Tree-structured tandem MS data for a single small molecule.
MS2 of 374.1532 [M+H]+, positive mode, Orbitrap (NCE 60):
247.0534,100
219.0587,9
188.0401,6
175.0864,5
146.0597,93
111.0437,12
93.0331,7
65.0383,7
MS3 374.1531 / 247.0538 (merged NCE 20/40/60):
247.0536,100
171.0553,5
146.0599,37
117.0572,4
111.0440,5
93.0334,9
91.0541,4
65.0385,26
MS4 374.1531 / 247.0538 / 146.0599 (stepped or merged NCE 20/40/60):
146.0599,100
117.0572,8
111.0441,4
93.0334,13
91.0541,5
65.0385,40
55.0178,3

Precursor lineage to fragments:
C19H24N3O3S+, minus C7H13NO gives C12H11N2O2S+
1. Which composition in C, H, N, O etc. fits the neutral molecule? C19H23N3O3S
2. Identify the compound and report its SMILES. COc1ccccc1-n1ccnc(SCC(=O)NC2CCCCC2)c1=O
